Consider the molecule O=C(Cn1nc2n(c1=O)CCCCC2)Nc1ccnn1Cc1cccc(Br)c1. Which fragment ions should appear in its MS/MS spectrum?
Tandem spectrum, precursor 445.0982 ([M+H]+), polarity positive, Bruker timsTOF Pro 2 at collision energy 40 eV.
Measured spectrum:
#1 166.098[100]
#2 168.965[63]
#3 264.014[6]
#4 252.014[6]
#5 96.081[5]
#6 154.098[5]
